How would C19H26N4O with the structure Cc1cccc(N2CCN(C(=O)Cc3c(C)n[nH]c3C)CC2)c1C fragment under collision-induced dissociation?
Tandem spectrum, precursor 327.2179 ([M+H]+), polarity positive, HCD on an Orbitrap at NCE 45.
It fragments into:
109.0757	100	C6H9N2+
191.1542	41	C12H19N2+
148.1118	24	C10H14N+
133.0884	5	C9H11N+
189.1385	5	C12H17N2+
137.0708	3	C7H9N2O+
146.0962	3	C10H12N+
68.0492	2	C4H6N+
98.0598	2	C5H8NO+
134.0962	2	C9H12N+
206.1288	2	C11H16N3O+
